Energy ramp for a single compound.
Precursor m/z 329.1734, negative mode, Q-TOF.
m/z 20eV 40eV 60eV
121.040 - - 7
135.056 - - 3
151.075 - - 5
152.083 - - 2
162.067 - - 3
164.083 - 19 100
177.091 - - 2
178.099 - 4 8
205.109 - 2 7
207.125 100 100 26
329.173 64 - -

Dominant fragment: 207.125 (C10H15N4O-) at low energy, 164.083 (C8H10N3O-) at high energy.
Adduct: [M-H]-
Fragments: 207.125 C10H15N4O-, 164.083 C8H10N3O-
Formula: C16H22N6O2
Smiles: CN(C)c1nc(O)cc(C2CCN(C(=O)Cc3cnn(C)c3)C2)n1
